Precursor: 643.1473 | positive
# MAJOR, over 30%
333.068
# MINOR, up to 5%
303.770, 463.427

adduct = [2M+Na]+
formula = C14H15FN2O3S
instrument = Bruker timsTOF Pro 2
collision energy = 20 eV
ccs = 213.0
